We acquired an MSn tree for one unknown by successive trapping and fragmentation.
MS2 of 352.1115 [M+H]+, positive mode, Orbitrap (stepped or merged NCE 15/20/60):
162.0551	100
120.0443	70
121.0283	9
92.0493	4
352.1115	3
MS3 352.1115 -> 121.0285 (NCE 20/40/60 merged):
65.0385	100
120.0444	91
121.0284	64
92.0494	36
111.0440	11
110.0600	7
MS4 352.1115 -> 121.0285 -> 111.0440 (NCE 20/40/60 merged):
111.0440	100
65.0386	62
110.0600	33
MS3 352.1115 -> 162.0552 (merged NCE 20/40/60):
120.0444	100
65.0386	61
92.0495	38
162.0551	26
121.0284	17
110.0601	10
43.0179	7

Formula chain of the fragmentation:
C19H18N3O2S+ -(C10H10N2S)-> C9H8NO2+
{"formula": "C19H17N3O2S", "class": "Benzenoids > Benzene and substituted derivatives > Anilides", "name": "4-(Acetylamino)-N-[2-amino-5-(2-thienyl)phenyl]benzamide", "smiles": "CC(=O)Nc1ccc(C(=O)Nc2cc(-c3cccs3)ccc2N)cc1"}
